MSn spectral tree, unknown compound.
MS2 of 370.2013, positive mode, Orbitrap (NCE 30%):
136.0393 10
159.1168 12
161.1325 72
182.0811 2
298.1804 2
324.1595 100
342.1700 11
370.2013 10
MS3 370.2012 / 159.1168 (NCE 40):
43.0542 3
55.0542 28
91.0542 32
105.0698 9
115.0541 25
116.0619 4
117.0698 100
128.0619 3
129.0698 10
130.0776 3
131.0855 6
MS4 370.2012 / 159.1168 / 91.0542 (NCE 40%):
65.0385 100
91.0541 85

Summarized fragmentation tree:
C22H28NO4+, minus C10H13NO4 gives C12H15+, minus C5H8 gives C7H7+
1. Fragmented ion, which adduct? [M+H]+
2. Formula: C22H27NO4
3. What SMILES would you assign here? CCOC(=O)c1cc(NC(=O)C(C)c2ccc(CC(C)C)cc2)ccc1O
